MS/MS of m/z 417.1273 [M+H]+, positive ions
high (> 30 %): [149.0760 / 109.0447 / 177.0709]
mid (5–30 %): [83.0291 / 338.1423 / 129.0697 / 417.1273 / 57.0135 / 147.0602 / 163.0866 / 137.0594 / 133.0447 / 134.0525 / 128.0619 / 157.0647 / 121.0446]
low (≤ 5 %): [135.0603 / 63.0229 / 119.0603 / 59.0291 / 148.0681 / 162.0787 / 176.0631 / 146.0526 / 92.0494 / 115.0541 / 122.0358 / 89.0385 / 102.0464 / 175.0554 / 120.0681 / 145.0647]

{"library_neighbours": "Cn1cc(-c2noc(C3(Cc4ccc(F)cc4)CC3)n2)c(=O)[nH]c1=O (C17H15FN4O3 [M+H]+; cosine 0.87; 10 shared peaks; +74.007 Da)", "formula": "C21H21FN2O4S", "smiles": "COc1cc(Cc2noc(C3(Cc4ccccc4F)CC3)n2)ccc1S(C)(=O)=O", "instrument": "Orbitrap ID-X, MSn scans merged into one pseudo-MS2", "collision_energy": "merged NCE 20/30/40/60"}
